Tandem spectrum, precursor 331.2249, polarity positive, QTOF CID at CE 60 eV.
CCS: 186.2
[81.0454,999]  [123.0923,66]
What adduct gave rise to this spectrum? [M+H]+. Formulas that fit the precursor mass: C16H30F4O2 (-1.7 ppm), C19H29F3O (+1.7 ppm), C17H26N6O (+2.5 ppm), C16H30N2O5 (+6.5 ppm); 17 CHNOPSFCl formulas within 10 ppm. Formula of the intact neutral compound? C17H26N6O. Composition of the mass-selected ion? C17H27N6O+. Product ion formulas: 123.0923 C7H11N2+, 81.0454 C4H5N2+. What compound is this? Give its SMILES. C(=O)(NC)C1CN(Cc2cnn(C(C)C)c2)CC1c1cnn(C)c1.
